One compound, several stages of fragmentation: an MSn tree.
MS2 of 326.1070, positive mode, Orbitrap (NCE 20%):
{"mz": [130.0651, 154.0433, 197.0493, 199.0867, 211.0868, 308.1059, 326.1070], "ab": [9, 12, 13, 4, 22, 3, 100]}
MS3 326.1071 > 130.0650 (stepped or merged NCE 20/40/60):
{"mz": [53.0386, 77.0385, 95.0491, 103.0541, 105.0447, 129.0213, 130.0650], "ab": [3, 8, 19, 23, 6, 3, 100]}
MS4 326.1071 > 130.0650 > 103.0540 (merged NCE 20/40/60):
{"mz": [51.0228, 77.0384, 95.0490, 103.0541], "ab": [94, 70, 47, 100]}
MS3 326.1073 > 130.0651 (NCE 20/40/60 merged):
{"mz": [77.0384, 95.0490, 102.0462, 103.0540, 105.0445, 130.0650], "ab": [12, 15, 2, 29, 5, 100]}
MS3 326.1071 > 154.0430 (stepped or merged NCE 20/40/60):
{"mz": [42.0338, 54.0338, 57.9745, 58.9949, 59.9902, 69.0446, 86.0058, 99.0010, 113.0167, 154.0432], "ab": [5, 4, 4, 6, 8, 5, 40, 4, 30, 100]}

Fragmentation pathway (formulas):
C16H16N5OS+ -(C7H8N4OS)-> C9H8N+ -(CHN)-> C8H7+
C16H16N5OS+ -(C10H8N2O)-> C6H8N3S+
PRECURSOR_TYPE:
[M+H]+
What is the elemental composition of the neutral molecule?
C16H15N5OS
Deduced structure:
Cc1nnc(N2CC(NC(=O)c3ccc4ccccc4n3)C2)s1
